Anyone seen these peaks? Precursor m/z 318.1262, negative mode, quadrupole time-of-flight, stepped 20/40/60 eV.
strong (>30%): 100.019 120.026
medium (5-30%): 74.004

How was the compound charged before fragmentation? [M-H]-
What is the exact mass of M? 319.1332
What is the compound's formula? C16H18FN3O3
Give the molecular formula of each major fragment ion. 120.026 C7H3FN-; 100.019 C7H2N-
Rings/DBs: 9
Q: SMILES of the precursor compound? CNC(=O)C1(COC)CCCN1C(=O)c1ccc(F)c(C#N)c1
